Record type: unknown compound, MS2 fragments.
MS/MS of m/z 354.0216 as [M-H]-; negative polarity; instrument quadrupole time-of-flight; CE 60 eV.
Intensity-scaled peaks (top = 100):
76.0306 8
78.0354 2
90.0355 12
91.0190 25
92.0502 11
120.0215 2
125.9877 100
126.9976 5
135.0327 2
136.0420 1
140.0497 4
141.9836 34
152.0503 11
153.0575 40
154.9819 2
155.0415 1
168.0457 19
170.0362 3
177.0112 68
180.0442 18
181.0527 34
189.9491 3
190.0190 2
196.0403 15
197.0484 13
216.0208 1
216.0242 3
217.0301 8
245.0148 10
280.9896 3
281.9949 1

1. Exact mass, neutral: 355.0281
2. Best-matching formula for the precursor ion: C15H13ClNO5S-
3. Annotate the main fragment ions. 92.0502 C6H6N-, 91.0190 C6H3O-, 90.0355 C6H4N-
4. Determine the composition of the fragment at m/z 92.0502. C6H6N-
5. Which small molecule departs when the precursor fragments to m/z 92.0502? C9H7ClO5S
6. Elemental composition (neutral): C15H14ClNO5S
7. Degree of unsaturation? 9
8. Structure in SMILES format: CCOc1cc(S(=O)(=O)Nc2ccc(C(=O)O)cc2)ccc1Cl
9. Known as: 4-(4-chloro-3-ethoxybenzenesulfonamido)benzoic acid
